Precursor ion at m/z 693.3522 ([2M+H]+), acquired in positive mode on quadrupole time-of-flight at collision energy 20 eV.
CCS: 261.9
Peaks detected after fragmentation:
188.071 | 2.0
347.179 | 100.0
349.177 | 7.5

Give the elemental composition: C19H26N2O2S. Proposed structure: CCSC1CCCCN(C(=O)c2ccc3c(c2)CCN3C(C)=O)C1. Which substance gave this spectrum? 1-{5-[3-(ethylsulfanyl)azepane-1-carbonyl]-2,3-dihydro-1H-indol-1-yl}ethan-1-one.
